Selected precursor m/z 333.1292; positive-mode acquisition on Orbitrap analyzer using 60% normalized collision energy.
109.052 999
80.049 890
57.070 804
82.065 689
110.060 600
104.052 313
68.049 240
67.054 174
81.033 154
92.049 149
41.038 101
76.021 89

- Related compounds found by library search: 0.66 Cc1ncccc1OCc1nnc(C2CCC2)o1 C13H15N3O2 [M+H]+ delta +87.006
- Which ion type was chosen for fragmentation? [M+H]+
- Formulas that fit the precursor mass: C16H25ClO3S (+1.9 ppm), C14H24N2O3S2 (-2.7 ppm), C14H21FN2O4S (+4.0 ppm), C11H26Cl2N4OS (+4.5 ppm); 35 CHNOPSFCl formulas within 5 ppm
- What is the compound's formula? C14H24N2O3S2
- Fragment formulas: 110.060 C6H8NO+; 109.052 C6H7NO+; 82.065 C5H8N+; 80.049 C5H6N+; 57.070 C4H9+
- Peaks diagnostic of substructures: 57.070 = butyl cation
- What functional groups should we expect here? tertiary amine, sulfonamide, thioether, furan
- Putative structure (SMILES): C(C(C)C)S(=O)(=O)NCC(c1ccoc1)N1CCSCC1
